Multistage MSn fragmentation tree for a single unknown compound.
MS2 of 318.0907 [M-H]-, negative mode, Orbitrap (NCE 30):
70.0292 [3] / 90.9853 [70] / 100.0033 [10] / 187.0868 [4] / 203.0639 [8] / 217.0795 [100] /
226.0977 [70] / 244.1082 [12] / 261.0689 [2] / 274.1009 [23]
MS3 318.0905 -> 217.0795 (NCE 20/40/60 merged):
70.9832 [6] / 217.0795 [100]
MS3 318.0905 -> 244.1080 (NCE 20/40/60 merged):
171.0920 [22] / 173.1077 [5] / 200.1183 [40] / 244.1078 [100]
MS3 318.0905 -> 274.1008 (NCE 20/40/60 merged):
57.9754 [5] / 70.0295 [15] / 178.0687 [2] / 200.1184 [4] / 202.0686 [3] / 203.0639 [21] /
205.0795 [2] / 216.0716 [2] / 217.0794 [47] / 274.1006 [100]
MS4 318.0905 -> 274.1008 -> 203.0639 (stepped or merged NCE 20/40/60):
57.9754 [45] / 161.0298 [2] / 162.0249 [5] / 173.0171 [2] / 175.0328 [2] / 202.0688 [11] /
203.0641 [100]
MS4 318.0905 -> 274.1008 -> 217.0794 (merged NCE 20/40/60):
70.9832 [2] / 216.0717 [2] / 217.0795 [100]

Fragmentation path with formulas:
C15H16N3O3S- -(C3H3NO3)-> C12H13N2S-
C15H16N3O3S- -(CO2)-> C14H16N3OS- -(C3H5NO)-> C11H11N2S-
C15H16N3O3S- -(CO2)-> C14H16N3OS- -(C2H3NO)-> C12H13N2S-
formula	C15H17N3O3S
smiles	N#Cc1cc2c(nc1SCC(=O)NCC(=O)O)CCCCC2
